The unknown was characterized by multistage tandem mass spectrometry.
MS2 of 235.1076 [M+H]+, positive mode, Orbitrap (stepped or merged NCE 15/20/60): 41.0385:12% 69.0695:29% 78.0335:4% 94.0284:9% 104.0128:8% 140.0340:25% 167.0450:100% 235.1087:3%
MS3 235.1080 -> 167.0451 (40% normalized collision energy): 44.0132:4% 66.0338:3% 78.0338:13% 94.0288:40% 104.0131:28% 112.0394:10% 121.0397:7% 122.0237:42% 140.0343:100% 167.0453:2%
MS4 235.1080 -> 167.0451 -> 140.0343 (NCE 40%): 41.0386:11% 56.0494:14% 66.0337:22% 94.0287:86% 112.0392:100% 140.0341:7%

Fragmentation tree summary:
C12H15N2O3+ -(C5H8)-> C7H7N2O3+ -(CHN)-> C6H6NO3+
Formula	C12H14N2O3
Smiles	CC1(NC(=O)c2cccc(C(=O)O)n2)CCC1
